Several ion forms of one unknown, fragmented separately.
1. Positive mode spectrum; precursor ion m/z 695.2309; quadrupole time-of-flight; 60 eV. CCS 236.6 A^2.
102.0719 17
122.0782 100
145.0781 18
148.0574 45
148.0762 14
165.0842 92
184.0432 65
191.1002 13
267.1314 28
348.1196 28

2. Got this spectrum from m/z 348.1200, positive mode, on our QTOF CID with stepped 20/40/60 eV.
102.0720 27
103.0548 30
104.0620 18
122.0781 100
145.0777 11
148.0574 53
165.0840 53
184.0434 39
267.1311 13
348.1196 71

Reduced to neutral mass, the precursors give 347.1118 from 695.2309 as [2M+H]+, 347.1127 from 348.1200 as [M+H]+.
Formula: C14H19F2N3O3S
Fragments: from the [M+H]+ precursor, 165.0840 C6H11F2N2O+; 148.0574 C6H8F2NO+; 122.0781 C5H10F2N+; 103.0548 C8H7+; 102.0720 C5H9FN+
Smiles: c1(S(N)(=O)=O)cccc(C(C)NC(=O)N2CCCC2C(F)F)c1
